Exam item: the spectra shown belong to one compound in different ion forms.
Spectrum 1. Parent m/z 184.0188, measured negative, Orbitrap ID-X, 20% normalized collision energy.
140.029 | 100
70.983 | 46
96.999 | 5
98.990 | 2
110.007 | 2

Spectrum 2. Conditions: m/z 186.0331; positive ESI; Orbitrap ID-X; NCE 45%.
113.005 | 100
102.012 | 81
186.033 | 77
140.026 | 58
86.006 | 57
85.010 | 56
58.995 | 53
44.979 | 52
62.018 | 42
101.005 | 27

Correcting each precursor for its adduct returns 185.0261 from 184.0188 as [M-H]-; 185.0258 from 186.0331 as [M+H]+.
{"formula": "C6H7N3O2S", "fragments": "from the [M-H]- precursor, 140.029 C5H6N3S-", "smiles": "O=C(O)C1CSc2cnnn2C1"}
